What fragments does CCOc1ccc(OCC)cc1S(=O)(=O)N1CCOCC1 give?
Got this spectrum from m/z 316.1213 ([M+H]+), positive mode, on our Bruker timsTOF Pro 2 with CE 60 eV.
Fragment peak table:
91.0548=999 81.0342=690 109.0287=449 77.0391=424 97.0287=351 129.0014=344 79.0549=339 94.0418=315
